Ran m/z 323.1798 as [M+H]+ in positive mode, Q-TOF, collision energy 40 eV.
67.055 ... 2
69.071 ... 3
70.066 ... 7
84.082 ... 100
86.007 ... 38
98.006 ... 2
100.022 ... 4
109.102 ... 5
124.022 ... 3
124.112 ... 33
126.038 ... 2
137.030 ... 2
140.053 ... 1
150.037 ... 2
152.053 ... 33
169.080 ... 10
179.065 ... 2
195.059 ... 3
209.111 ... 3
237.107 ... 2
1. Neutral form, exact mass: 322.1715
2. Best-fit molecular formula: C17H26N2O2S
3. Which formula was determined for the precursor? C17H27N2O2S+
4. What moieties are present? amide; piperidine; thiazole
5. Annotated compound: 2-(cyclopentyloxy)-1-[2-(1,3-thiazol-2-yl)piperidin-1-yl]butan-1-one
6. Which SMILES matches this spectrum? CCC(OC1CCCC1)C(=O)N1CCCCC1c1nccs1
